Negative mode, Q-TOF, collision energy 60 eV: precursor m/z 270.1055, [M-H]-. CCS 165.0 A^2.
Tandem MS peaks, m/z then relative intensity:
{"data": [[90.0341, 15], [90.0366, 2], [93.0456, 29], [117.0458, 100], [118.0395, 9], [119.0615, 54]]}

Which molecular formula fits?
C15H14FN3O
Resolved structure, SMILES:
N(Cc1ccc(F)cc1)C(=O)c1cncnc1C1CC1
